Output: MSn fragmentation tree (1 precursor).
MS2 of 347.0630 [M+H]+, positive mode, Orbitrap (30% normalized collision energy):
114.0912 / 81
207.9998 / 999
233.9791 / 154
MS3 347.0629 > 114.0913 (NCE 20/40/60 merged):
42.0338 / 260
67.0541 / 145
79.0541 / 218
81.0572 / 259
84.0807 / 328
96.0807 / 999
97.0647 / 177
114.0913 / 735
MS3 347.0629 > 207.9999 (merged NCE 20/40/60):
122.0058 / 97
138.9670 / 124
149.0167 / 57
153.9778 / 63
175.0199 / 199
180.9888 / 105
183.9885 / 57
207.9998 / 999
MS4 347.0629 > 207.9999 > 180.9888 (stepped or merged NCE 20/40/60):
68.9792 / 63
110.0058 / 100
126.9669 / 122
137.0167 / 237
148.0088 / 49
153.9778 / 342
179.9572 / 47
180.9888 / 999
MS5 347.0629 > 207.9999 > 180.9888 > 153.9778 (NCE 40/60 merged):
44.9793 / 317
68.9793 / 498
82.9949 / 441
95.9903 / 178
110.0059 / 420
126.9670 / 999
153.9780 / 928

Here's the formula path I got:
C15H15N4O2S2+ -(C9H3N3OS2)-> C6H12NO+
C15H15N4O2S2+ -(C7H9NO2)-> C8H6N3S2+ -(CHN)-> C7H5N2S2+ -(CHN)-> C6H4NS2+
Candidate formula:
C15H14N4O2S2
Putative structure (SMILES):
C=CC1OCCC1NC(=O)Nc1nc2ccc3scnc3c2s1
